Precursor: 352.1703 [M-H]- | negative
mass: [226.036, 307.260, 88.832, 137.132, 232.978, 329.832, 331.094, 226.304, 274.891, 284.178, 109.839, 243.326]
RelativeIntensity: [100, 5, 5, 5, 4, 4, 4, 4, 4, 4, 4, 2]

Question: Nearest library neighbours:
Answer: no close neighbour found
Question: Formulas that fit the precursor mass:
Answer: C17H27N3O3S (+0.7 ppm), C12H28ClN7OS (+3.2 ppm), C14H25F6NO2 (-3.9 ppm); 42 CHNOPSFCl formulas within 10 ppm
Question: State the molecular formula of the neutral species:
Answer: C17H27N3O3S
Question: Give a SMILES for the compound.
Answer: CC(NC(=O)NC1CCCCCCC1)c1cccc(S(N)(=O)=O)c1
Question: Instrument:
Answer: Bruker timsTOF Pro 2
Question: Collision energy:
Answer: 20 eV
Question: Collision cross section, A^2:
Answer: 197.4
